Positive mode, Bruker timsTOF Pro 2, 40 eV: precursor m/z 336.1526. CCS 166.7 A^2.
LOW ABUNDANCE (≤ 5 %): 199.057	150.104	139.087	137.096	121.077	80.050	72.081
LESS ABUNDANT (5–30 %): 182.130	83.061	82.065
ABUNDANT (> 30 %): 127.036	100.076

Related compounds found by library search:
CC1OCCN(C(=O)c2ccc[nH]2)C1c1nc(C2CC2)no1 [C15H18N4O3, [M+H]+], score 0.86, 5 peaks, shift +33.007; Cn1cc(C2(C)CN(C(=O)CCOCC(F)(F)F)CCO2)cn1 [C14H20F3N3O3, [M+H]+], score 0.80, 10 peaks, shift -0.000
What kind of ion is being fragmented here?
[M+H]+
Exact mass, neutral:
335.1445
Best-fit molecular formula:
C17H19F2N3O2
Structurally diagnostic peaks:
100.076 = methylene-morpholinium
Which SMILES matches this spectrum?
c1(C2(C)CN(C(=O)Cc3cc(F)ccc3F)CCO2)cnn(C)c1
